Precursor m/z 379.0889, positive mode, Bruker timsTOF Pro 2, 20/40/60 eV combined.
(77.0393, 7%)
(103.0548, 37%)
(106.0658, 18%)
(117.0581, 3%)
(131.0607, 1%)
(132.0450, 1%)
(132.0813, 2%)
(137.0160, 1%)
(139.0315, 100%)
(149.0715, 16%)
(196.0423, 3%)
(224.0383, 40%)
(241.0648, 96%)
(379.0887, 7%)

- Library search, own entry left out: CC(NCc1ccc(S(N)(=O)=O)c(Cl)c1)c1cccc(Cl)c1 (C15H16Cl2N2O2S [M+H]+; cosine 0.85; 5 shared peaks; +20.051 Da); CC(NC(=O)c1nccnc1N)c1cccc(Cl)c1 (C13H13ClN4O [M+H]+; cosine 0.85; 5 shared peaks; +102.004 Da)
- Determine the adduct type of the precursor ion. [M+H]+
- Give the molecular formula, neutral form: C18H19ClN2O3S
- What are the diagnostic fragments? 77.0393 = phenyl
- Best-matching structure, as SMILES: CC(NC(=O)c1cccc(N2CCCS2(=O)=O)c1)c1ccc(Cl)cc1
